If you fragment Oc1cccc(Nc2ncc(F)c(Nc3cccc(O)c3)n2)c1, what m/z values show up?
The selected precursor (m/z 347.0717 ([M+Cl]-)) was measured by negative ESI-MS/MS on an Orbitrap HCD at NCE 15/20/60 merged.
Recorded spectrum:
92.014 2
133.040 40
199.062 2 C10H7N4O-
291.088 3 C16H11N4O2-
311.094 100 C16H12FN4O2-
